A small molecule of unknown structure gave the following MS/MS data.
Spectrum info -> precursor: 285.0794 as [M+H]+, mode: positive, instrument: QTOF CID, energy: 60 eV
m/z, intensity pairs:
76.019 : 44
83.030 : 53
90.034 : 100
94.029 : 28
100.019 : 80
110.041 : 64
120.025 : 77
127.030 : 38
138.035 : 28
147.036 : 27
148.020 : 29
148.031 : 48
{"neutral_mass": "284.0710", "precursor_ion": "C14H10FN4O2+", "fragments": "148.020 C8H3FNO+, 147.036 C8H4FN2+, 94.029 C5H4NO+", "formula": "C14H9FN4O2", "rdbe": "12", "groups": "amide, benzene ring, pyridine, pyrimidine, aryl fluoride", "name": "5-[(8-fluoroquinazolin-4-yl)oxy]pyridine-3-carboxamide", "smiles": "NC(=O)c1cncc(Oc2ncnc3c(F)cccc23)c1"}
